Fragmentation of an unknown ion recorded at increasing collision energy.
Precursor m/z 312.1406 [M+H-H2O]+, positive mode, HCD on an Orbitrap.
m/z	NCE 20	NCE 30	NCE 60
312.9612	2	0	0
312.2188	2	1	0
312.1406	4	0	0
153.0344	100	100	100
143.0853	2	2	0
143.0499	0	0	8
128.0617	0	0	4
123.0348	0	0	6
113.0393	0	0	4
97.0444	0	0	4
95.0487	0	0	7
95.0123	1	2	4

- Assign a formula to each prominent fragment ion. 153.0344 C8H6FO2+
- Molecular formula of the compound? C19H20FNO3
- Elucidated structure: COc1ccc(C(=O)NCC(O)(c2ccccc2)C2CC2)cc1F
